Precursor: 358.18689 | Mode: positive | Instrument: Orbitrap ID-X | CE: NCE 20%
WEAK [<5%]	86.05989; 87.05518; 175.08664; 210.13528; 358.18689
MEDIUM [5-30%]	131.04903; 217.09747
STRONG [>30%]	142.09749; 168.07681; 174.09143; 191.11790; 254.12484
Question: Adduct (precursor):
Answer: [M+H]+
Question: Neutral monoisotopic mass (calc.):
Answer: 357.1801
Question: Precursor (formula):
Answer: C18H24N5O3+
Question: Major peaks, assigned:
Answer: 254.12484 C10H16N5O3+; 191.11790 C11H15N2O+; 174.09143 C11H12NO+; 168.07681 C7H10N3O2+; 142.09749 C6H12N3O+
Question: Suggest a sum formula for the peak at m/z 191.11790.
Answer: C11H15N2O+
Question: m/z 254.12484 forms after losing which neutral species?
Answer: C8H8
Question: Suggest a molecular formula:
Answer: C18H23N5O3
Question: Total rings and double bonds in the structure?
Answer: 10
Question: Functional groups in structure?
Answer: lactam, methoxy, urea, benzene ring, pyrazole
Question: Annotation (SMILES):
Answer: COCCn1ccc(NC(=O)N2CCNC(=O)CC2c2ccccc2)n1
